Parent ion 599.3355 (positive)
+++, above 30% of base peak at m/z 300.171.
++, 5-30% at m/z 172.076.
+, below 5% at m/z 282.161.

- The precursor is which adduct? [2M+H]+
- State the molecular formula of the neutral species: C17H21N3O2
- Determine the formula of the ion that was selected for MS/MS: C34H43N6O4+
- Top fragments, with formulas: 300.171 C17H22N3O2+; 172.076 C11H10NO+
- Functional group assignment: amide; lactam; benzene ring; indole
- Enter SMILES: CCn1cc(C(=O)NCC2CCCC(=O)N2)c2ccccc21
- MS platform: Bruker timsTOF Pro 2
- Collision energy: 20 eV
- Collision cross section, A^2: 237.7
